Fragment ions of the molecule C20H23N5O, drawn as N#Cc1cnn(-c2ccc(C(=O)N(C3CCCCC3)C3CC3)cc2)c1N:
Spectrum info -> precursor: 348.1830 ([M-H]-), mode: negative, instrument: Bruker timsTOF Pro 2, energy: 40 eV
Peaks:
weak (<5%): 172.0510 / 266.1037 [C14H12N5O-] / 210.0890 / 64.0056 [C3N2-]. medium (5-30%): 91.0165 / 238.0735 [C12H8N5O-] / 282.1612 / 254.1290 / 320.1514 [C18H18N5O-]. strong (>30%): 90.0090 [C4N3-] / 348.1824 [C20H22N5O-] / 182.0595.
Collision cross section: 193.9
